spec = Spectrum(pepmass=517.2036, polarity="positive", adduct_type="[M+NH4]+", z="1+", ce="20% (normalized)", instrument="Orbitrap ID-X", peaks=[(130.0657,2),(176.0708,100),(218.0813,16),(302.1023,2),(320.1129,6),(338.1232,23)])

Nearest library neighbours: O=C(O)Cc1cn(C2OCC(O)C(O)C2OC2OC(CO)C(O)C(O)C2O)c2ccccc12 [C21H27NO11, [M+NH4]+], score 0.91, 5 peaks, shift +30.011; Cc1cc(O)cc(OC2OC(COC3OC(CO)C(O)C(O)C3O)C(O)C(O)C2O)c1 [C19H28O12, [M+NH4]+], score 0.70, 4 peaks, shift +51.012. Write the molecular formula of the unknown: C22H29NO12. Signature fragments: 130.0657 = indolylmethyl (quinolinium). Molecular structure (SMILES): O=C(O)Cc1cn(C2OC(CO)C(O)C(O)C2OC2OC(CO)C(O)C(O)C2O)c2ccccc12.
